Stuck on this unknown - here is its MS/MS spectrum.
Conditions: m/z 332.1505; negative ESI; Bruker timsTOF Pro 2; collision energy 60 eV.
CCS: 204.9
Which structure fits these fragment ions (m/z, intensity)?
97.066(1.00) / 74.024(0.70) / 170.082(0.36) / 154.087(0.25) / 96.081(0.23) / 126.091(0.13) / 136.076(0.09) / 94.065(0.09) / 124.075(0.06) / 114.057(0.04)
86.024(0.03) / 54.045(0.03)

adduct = [M-H]-
neutral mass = 333.1576
precursor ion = C18H22NO5-
fragments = 170.082 C8H12NO3-, 154.087 C8H12NO2-, 136.076 C8H10NO-, 126.091 C7H12NO-, 97.066 C6H9O-, 96.081 C6H10N-, 94.065 C6H8N-, 74.024 C2H4NO2-
formula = C18H23NO5
rdbe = 8
groups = carboxylic acid; amide; benzene ring; pyrrolidine
smiles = O=C(COCCc1ccccc1)N1CC2COCCC2(C(=O)O)C1
name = (3aS,7aS)-2-[2-(2-phenylethoxy)acetyl]-octahydropyrano[3,4-c]pyrrole-7a-carboxylic acid
